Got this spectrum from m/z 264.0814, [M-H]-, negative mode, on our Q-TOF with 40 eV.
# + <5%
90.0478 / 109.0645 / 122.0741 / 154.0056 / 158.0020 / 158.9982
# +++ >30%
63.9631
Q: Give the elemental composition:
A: C12H15N3O2S
Q: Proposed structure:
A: Cc1n[nH]c(C)c1NS(=O)(=O)Cc1ccccc1
